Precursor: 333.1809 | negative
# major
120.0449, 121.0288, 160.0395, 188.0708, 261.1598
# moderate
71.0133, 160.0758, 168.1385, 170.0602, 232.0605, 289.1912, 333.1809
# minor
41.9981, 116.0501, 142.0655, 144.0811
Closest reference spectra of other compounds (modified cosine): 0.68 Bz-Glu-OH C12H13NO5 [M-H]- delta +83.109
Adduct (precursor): [M-H]-
Formula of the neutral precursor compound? C18H26N2O4
Ontology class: Amino acids, peptides, and analogues
Output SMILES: CCCN(CCC)C(=O)C(CCC(=O)O)NC(=O)c1ccccc1
What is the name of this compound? proglumide
MS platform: Orbitrap ID-X
CE: 30% (normalized)
